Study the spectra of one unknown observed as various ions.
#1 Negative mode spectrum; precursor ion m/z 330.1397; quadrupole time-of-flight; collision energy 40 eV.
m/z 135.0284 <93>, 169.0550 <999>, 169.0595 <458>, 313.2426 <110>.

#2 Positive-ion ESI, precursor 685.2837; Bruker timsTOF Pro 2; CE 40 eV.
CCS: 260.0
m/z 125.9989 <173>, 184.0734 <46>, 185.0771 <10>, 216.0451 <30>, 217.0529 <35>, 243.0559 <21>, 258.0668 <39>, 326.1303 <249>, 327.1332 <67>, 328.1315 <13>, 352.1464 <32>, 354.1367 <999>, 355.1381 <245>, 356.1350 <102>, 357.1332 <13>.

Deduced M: 331.1470 from 330.1397 as [M-H]-, 331.1472 from 685.2837 as [2M+Na]+.
Candidate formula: C16H21N5OS. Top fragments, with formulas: from the [M-H]- precursor, 169.0550 C6H9N4S-, 135.0284 C8H7S-. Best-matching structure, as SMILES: c1ccccc1CC(Sc1nnnn1C1CCCC1)C(=O)NC.
